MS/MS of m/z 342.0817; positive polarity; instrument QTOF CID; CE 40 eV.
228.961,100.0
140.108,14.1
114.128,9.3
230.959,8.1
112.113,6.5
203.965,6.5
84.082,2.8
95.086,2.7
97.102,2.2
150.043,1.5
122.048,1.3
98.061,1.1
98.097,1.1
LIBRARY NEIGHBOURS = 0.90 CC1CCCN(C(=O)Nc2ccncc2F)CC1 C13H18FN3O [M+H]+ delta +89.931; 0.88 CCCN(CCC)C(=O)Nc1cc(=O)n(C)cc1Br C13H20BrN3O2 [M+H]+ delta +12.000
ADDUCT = [M+H]+
NEUTRAL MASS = 341.0739
FORMULA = C14H20BrN3O2
PRECURSOR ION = C14H21BrN3O2+
FRAGMENTS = 228.961 C7H6BrN2O2+; 140.108 C8H14NO+; 114.128 C7H16N+
SMILES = Cn1cc(Br)c(NC(=O)N2CCCCCCC2)cc1=O
NAME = N-(5-bromo-1-methyl-2-oxo-1,2-dihydropyridin-4-yl)azocane-1-carboxamide
